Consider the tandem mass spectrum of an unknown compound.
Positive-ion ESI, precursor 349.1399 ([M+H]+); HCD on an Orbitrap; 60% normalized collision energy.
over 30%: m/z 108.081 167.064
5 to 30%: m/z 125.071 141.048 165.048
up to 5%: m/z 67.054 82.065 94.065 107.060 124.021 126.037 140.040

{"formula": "C18H24N2OS2", "smiles": "Cc1cc(C)nc(SCC[S+]([O-])c2ccc(C(C)(C)C)cc2)n1"}
